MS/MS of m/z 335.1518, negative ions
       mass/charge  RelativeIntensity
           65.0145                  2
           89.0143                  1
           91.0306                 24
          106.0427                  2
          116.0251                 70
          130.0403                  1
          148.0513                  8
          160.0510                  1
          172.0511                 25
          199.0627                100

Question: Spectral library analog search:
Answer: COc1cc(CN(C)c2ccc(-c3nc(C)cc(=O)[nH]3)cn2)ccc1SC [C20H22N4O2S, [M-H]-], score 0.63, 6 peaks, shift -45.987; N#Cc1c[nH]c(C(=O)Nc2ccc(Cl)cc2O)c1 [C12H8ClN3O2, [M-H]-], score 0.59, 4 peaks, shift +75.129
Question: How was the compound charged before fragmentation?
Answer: [M-H]-
Question: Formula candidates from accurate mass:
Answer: C12H25F4N2O2P (+0.3 ppm), C19H20N4O2 (+1.3 ppm), C13H26Cl2N6 (-1.6 ppm), C11H24F4N4OS (-4.8 ppm); 45 CHNOPSFCl formulas within 10 ppm
Question: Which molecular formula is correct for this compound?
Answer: C19H20N4O2
Question: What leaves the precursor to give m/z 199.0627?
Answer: C9H12O
Question: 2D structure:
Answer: COc1ccc(CNc2ccc(-c3nc(C)cc(=O)[nH]3)cn2)cc1C
Question: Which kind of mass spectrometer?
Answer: Bruker timsTOF Pro 2
Question: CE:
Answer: 60 eV
Question: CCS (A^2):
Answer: 198.9
